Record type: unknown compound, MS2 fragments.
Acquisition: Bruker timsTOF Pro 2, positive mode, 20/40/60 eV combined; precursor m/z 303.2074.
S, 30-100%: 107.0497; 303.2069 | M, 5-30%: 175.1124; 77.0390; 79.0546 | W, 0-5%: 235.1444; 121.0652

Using [M+H]+, the arithmetic 303.2074 - 1.0073 gives 302.2001 Da for M.
formula_candidates=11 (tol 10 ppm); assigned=C18H26N2O2; error=+2.3 ppm; rdbe=7
My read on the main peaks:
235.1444 C13H19N2O2+, loss of C5H8
175.1124 C12H15O+, loss of C6H12N2O
107.0497 C7H7O+, loss of C11H20N2O
79.0546 C6H7+, loss of C12H20N2O2
77.0390 C6H5+, loss of C12H22N2O2; phenyl
Our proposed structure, CC1CN(Cc2ccccc2OC2CCCC2)CC1C(N)=O, matches the formula C18H26N2O2.
